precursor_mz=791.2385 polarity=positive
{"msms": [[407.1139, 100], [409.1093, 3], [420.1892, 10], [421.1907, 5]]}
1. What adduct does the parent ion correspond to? [2M+Na]+
2. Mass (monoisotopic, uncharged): 384.1241
3. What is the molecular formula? C21H21ClN2O3
4. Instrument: Bruker timsTOF Pro 2
5. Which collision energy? 20 eV
6. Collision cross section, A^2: 275.3
